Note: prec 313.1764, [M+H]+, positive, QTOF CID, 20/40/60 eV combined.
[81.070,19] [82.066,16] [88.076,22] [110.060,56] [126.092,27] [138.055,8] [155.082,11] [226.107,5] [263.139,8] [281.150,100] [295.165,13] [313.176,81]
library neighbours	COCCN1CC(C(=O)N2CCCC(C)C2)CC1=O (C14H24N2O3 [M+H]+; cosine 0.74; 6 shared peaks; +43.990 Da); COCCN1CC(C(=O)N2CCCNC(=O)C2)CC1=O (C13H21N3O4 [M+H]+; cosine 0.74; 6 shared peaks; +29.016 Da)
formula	C15H24N2O5
fragments	281.150 C14H21N2O4+, 126.092 C7H12NO+, 110.060 C6H8NO+, 88.076 C4H10NO+, 81.070 C6H9+
smiles	COCCN1CC(C(=O)NC2CCC(C(=O)O)CC2)CC1=O
name	4-[1-(2-methoxyethyl)-5-oxopyrrolidine-3-amido]cyclohexane-1-carboxylic acid
